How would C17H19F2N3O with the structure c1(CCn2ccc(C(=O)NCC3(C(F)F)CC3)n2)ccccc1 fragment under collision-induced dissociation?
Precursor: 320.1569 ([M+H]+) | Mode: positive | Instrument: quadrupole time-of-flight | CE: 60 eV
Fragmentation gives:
```text
77.0395=28;
79.0551=31;
95.0252=3 C4H3N2O+;
103.0544=27 C8H7+;
105.0705=100;
131.0495=3
```
